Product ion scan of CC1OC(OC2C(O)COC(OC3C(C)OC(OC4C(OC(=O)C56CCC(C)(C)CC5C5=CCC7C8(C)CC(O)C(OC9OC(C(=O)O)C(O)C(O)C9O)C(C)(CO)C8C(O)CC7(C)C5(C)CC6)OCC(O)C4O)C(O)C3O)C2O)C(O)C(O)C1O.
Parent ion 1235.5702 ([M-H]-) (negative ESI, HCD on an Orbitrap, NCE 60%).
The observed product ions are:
intense: [71.0135, 75.0084, 85.0292, 99.0084, 113.0241]
moderate: [87.0085, 503.3397]
